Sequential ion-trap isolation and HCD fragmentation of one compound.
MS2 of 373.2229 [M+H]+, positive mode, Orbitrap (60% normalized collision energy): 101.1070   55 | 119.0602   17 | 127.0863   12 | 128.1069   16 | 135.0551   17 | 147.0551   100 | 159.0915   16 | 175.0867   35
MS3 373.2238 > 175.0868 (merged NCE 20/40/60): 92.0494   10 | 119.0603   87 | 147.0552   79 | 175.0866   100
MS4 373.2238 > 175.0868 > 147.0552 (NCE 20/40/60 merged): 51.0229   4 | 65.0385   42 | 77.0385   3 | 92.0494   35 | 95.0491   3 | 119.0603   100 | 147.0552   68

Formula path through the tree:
C20H29N4O3+ -(C10H18N2O2)-> C10H11N2O+ -(C2H4)-> C8H7N2O+
Formula: C20H28N4O3
Smiles: CC(C)C(=O)N1CCCN(C(=O)Nc2ccccc2N2CCCC2=O)CC1
